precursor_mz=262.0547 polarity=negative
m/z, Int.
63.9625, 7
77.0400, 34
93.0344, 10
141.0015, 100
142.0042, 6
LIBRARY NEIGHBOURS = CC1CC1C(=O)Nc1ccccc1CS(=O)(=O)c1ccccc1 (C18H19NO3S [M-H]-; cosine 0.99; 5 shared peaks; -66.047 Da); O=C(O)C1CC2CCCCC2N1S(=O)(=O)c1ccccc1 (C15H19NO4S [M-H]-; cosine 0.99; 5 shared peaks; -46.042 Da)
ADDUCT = [M-H]-
FORMULA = C13H13NO3S
RDBE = 8
SMILES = Cc1ccc(NS(=O)(=O)c2ccccc2)c(O)c1
INSTRUMENT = Bruker timsTOF Pro 2
COLLISION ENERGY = 40 eV
CCS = 156.5
